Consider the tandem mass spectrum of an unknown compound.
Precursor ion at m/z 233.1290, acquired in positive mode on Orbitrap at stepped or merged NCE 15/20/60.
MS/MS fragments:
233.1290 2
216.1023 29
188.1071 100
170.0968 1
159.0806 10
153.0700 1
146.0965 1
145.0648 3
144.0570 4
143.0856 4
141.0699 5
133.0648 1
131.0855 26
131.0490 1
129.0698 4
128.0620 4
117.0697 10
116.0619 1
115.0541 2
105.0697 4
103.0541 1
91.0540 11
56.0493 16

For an [M+H]+ ion, the uncharged species has mass 233.1290 - 1.0073 = 232.1217 Da.
Filtering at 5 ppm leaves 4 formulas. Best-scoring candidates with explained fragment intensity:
C6H16N8S -0.6 ppm, 19%
C13H16N2O2 +2.4 ppm, 100%
C10H17FN2O3 -2.6 ppm, 7%
Since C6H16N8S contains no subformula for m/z 188.1071, and C13H16N2O2 yields C12H14NO+, the latter is preferred.
The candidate C13H16N2O2 wins on explained fragment intensity; error +2.4 ppm, RDBE 7.
How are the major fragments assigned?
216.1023 C13H14NO2+, loss of ammonia (H3N)
188.1071 C12H14NO+, loss of formamide (or NH3 + CO) (CH3NO)
159.0806 C11H11O+, loss of C2H6N2O
143.0856 C11H11+, loss of C2H6N2O2
141.0699 C11H9+, loss of C2H8N2O2
131.0855 C10H11+, loss of C3H6N2O2
117.0697 C9H9+, loss of C4H8N2O2
91.0540 C7H7+, loss of C6H10N2O2; benzyl/tropylium
56.0493 C3H6N+, loss of C10H11NO2
Hit: E1R, C13H16N2O2, CC1C(c2ccccc2)CC(=O)N1CC(N)=O
